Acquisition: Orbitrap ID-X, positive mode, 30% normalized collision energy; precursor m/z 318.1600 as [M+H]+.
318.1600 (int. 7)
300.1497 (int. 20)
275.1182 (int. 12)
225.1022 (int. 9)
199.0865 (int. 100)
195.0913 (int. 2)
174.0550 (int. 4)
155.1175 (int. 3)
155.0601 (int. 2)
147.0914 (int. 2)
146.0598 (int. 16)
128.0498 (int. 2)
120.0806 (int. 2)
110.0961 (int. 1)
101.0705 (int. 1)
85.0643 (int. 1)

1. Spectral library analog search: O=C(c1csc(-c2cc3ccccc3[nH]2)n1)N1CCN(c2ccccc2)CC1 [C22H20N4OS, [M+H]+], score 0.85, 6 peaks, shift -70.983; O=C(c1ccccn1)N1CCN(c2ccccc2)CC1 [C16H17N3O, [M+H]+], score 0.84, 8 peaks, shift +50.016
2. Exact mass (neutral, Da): 317.1528
3. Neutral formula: C20H19N3O
4. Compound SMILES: O=C(c1ccc2ccccc2n1)N1CCN(c2ccccc2)CC1
